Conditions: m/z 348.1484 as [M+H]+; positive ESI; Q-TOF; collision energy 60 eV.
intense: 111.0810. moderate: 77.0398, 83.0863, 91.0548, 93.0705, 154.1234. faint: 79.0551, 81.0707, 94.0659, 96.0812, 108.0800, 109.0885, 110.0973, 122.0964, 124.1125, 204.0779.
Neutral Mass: 347.1401
Precursor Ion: C18H23ClN3O2+
Fragments: 154.1234 C9H16NO+, 111.0810 C7H11O+, 96.0812 C6H10N+, 93.0705 C7H9+, 91.0548 C7H7+, 83.0863 C6H11+, 81.0707 C6H9+, 77.0398 C6H5+
Diagnostic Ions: 77.0398 = phenyl
Formula: C18H22ClN3O2
Rdbe: 9
Groups: tertiary amine, benzene ring, pyrrolidine, aryl chloride
Smiles: Clc1ccc(-c2noc(CCN3CCC4(CCCOC4)C3)n2)cc1
